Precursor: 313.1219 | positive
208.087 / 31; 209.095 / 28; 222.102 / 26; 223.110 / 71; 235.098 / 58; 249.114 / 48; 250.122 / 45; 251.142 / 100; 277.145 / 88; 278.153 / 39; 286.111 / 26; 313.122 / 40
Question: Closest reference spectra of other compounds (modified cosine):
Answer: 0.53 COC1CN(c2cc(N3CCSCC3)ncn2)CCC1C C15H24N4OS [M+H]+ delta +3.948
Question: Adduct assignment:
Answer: [M+H]+
Question: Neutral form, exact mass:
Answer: 312.1142
Question: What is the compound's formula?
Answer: C17H17ClN4
Question: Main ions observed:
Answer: 278.153 C17H18N4+; 277.145 C17H17N4+; 250.122 C15H14N4+; 249.114 C15H13N4+; 235.098 C14H11N4+
Question: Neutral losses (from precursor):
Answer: Cl (a chlorine radical) to 278.153; ClH (hydrogen chloride) to 277.145
Question: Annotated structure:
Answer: Cc1cc(N2CCCC2)n2ncc(-c3ccccc3Cl)c2n1
Question: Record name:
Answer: 3-(2-Chlorophenyl)-5-methyl-7-(pyrrolidin-1-yl)pyrazolo)1,5-a(pyrimidine
Question: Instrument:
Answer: Orbitrap ID-X
Question: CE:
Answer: NCE 60%
